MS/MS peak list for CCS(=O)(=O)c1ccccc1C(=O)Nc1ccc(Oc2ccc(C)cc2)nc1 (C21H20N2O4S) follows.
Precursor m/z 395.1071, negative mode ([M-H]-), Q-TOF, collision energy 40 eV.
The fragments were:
strong (>30%): 108.0338 195.0122 199.0881
medium (5-30%): 103.0561 131.0502
weak (<5%): 141.0018
